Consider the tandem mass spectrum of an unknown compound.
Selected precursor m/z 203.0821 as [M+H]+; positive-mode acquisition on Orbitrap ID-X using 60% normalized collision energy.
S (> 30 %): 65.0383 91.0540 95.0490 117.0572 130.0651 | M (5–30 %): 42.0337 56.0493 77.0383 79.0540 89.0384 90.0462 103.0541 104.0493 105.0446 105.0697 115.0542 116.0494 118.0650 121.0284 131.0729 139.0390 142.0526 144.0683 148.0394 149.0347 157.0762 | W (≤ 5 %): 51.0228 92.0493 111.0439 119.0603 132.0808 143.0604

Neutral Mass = 202.0742
Precursor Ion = C11H11N2O2+
Fragments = 157.0762 C10H9N2+; 121.0284 C7H5O2+; 95.0490 C6H7O+
Neutral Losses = CH2O2 (formic acid (or H2O + CO)) to 157.0762
Diagnostic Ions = 77.0383 = phenyl
Formula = C11H10N2O2
Rdbe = 8
Groups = carboxylic acid; benzene ring; pyrazole
Name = 4-(4-methyl-1H-pyrazol-1-yl)benzoic acid
Smiles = c1cc(-n2cc(C)cn2)ccc1C(=O)O
